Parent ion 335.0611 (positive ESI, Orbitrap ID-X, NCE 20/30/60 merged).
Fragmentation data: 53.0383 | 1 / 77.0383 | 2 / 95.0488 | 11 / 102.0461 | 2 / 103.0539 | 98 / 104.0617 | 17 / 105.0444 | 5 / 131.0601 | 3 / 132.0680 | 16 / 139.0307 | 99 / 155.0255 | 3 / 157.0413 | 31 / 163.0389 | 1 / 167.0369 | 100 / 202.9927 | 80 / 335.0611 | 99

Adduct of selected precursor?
[M+H]+
What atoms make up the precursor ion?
C16H16ClN2O2S+
Which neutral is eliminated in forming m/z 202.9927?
C8H8N2
Do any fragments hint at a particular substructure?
77.0383 = phenyl
Formula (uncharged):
C16H15ClN2O2S
Rings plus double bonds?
10
Functional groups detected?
benzene ring; imidazole; aryl chloride
Structure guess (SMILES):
Cc1cc(S(=O)(=O)n2c(C)nc3ccccc32)c(C)cc1Cl
Identified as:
1-(4-chloro-2,5-dimethylbenzenesulfonyl)-2-methyl-1H-1,3-benzodiazole
